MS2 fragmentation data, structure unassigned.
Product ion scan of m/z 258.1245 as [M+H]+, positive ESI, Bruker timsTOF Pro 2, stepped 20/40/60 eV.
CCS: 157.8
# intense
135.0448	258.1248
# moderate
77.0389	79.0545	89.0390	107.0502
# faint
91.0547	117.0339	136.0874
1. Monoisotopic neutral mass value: 257.1164
2. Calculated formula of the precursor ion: C14H16N3O2+
3. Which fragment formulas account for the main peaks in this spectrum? 135.0448 C8H7O2+, 107.0502 C7H7O+, 91.0547 C7H7+, 89.0390 C7H5+, 79.0545 C6H7+, 77.0389 C6H5+
4. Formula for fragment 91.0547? C7H7+
5. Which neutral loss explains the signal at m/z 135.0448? C6H9N3
6. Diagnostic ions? 91.0547 = benzyl/tropylium, 77.0389 = phenyl
7. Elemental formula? C14H15N3O2
8. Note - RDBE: 9
9. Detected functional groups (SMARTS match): carboxylic acid; aniline nitrogen; benzene ring; pyrimidine
10. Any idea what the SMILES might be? OC(=O)c1cccc(CNc2nc(C)cc(C)n2)c1
